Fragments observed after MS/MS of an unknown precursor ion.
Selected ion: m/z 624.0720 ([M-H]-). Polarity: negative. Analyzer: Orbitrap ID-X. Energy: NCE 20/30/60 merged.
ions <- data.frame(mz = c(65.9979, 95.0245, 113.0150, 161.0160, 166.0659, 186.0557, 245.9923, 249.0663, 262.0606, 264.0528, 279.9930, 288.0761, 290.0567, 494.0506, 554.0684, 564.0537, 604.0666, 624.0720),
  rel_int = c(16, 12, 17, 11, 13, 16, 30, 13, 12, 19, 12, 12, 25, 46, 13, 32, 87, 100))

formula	C26H17ClF9N3O3
smiles	O=C(CNC(=O)c1ccc(C2=NOC(c3cc(Cl)cc(C(F)(F)F)c3)(C(F)(F)F)C2)c2ccccc12)NCC(F)(F)F
name	Afoxolaner
